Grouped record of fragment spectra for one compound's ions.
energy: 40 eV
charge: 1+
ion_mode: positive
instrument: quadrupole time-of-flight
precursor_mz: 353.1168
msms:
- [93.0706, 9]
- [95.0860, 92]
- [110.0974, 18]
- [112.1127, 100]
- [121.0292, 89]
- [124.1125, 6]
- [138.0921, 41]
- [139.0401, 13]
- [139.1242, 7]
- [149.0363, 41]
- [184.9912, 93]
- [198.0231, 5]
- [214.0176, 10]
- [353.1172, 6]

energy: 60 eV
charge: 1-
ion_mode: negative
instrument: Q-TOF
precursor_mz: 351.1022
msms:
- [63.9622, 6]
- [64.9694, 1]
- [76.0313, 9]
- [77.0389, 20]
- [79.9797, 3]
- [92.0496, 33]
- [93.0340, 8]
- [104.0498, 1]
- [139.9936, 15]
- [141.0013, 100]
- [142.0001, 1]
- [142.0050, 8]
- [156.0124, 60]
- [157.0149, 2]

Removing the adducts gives 352.1095 from 353.1168 as [M+H]+, 352.1095 from 351.1022 as [M-H]-.
{"formula": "C16H20N2O5S", "fragments": "from the [M-H]- precursor, 156.0124 C6H6NO2S-; 141.0013 C6H5O2S-; 139.9936 C6H4O2S-; 92.0496 C6H6N-; 77.0389 C6H5-", "smiles": "O=C(O)c1ccc(S(=O)(=O)NCC(=O)N2CC3CCCC3C2)cc1"}
